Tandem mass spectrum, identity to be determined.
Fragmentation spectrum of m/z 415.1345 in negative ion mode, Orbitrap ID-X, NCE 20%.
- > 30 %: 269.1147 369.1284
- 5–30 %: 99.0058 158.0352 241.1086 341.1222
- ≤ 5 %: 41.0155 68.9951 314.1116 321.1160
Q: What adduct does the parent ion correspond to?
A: [M+HCOO]-
Q: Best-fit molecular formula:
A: C15H17F3N6O2
Q: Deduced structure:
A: O=C(Nc1ccc(-n2cnnn2)cc1)N1CCCC(OCC(F)(F)F)C1
Q: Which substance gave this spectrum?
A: N-[4-(1H-1,2,3,4-tetrazol-1-yl)phenyl]-3-(2,2,2-trifluoroethoxy)piperidine-1-carboxamide
